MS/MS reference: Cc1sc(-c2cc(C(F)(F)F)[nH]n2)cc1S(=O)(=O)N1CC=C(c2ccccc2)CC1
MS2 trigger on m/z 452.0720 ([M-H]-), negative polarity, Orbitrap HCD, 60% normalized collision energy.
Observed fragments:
| m/z | Relative intensity | Annotation |
| ----- | ----- | ----- |
| 136.0223 | 2 |  |
| 159.0177 | 6 |  |
| 161.0178 | 9 | C8H5N2S- |
| 162.0256 | 3 | C8H6N2S- |
| 163.0019 | 3 |  |
| 183.0088 | 3 |  |
| 191.0081 | 2 | C9H4FN2S- |
| 197.0334 | 12 |  |
| 198.0411 | 17 |  |
| 211.0150 | 3 | C9H5F2N2S- |
| 218.9851 | 4 |  |
| 229.0049 | 4 | C9H4F3N2S- |
| 230.0134 | 100 |  |
| 231.0211 | 57 | C9H6F3N2S- |
| 245.0005 | 13 |  |
| 247.0163 | 27 |  |
